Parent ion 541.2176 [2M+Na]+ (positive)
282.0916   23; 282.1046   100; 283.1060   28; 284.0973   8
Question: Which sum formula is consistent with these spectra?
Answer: C14H17N3S
Question: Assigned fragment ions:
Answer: 282.1046 C14H17N3NaS+
Question: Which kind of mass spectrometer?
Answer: Bruker timsTOF Pro 2
Question: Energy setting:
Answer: 20 eV
Question: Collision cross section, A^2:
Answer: 225.7
